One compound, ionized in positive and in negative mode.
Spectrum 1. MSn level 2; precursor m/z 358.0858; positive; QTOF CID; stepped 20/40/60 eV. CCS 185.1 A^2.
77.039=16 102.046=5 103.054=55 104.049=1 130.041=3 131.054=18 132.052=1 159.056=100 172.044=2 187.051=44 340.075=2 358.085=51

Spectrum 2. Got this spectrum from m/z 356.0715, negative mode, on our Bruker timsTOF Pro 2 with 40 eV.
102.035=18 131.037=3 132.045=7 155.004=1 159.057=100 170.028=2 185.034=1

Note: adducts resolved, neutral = 357.0785 from 358.0858 as [M+H]+; 357.0788 from 356.0715 as [M-H]-.
- Composition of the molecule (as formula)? C17H15N3O4S
- Assigned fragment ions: from the [M-H]- precursor, 159.057 C9H7N2O-, 132.045 C8H6NO-, 102.035 C7H4N-
- Which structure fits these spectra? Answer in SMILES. CS(=O)(=O)c1ccc(NC(=O)Cc2n[nH]c(=O)c3ccccc23)cc1
